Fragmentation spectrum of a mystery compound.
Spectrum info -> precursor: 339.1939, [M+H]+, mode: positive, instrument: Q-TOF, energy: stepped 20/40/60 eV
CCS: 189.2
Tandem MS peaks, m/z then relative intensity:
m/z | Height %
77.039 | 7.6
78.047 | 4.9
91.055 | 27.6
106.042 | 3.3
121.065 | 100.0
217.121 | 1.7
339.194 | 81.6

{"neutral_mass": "338.1855", "precursor_ion": "C18H23N6O+", "fragments": "121.065 C8H9O+, 91.055 C7H7+, 78.047 C6H6+, 77.039 C6H5+", "diagnostic_ions": "91.055 = benzyl/tropylium; 77.039 = phenyl", "formula": "C18H22N6O", "rdbe": "11", "groups": "methoxy, tertiary amine, aniline nitrogen, benzene ring, piperazine", "smiles": "COc1cccc(CN2CCN(c3ccc4nncn4n3)C(C)C2)c1"}
